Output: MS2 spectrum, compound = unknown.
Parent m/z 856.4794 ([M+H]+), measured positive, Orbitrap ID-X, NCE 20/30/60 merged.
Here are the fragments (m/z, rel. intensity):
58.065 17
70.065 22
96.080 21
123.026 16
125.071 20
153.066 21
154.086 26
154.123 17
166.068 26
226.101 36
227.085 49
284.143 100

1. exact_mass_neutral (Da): 855.4749
2. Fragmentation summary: 227.085 C10H15N2O2S+; 154.123 C9H16NO+; 154.086 C8H12NO2+; 153.066 C7H9N2O2+; 125.071 C6H9N2O+; 96.080 C6H10N+; 70.065 C4H8N+; 58.065 C3H8N+
3. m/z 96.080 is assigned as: C6H10N+
4. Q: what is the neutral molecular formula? C36H65N13O9S
5. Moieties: amide, urea, guanidine, thioether
6. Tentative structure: [N-]=[N+]=NCC(=O)NC(CCCN=C(N)N)C(=O)NCC(=O)NCCCCCC(=O)NCCCOCCOCCOCCCNC(=O)CCCCC1SCC2NC(=O)NC21
